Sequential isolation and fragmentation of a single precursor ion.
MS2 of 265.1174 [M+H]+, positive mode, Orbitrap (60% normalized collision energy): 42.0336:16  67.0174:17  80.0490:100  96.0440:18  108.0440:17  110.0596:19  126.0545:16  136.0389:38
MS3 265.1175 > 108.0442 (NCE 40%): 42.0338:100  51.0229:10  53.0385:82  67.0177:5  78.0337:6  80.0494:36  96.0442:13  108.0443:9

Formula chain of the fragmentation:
C13H17N2O4+ -(C7H11NO3)-> C6H6NO+
Q: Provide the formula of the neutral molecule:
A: C13H16N2O4
Q: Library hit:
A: 1-(1-methyl-2-oxo-1,2-dihydropyridine-4-carbonyl)piperidine-3-carboxylic acid
Q: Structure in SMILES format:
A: Cn1ccc(C(=O)N2CCCC(C(=O)O)C2)cc1=O
